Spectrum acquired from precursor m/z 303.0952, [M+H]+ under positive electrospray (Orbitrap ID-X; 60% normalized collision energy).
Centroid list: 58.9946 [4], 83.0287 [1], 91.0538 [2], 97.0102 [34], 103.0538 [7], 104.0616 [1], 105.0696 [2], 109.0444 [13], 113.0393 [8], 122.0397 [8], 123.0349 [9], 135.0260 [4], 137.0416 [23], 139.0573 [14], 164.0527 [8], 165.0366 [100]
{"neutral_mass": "302.0889", "precursor_ion": "C16H16FN2OS+", "fragments": "165.0366 C9H9OS+, 164.0527 C9H10NS+, 139.0573 C8H11S+, 137.0416 C8H9S+, 135.0260 C8H7S+, 122.0397 C7H5FN+, 109.0444 C7H6F+, 97.0102 C5H5S+", "diagnostic_ions": "109.0444 = fluorobenzyl", "formula": "C16H15FN2OS", "rdbe": "10", "groups": "amide, benzene ring, thiophene, aryl fluoride", "smiles": "O=C(NN=Cc1cccc(F)c1)c1csc2c1CCCC2"}
